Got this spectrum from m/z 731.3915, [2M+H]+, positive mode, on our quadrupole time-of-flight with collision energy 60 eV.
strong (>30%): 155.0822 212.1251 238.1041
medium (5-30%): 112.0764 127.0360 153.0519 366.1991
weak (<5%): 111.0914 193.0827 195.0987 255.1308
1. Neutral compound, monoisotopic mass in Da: 365.1915
2. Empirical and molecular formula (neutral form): C19H25F2N3O2
3. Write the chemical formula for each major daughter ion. 366.1991 C19H26F2N3O2+; 238.1041 C13H14F2NO+; 212.1251 C12H16F2N+; 193.0827 C12H11F2+; 112.0764 C6H10NO+
4. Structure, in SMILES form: CC1(CNC(=O)N2CCC(Cc3cc(F)cc(F)c3)CC2)CCC(=O)N1
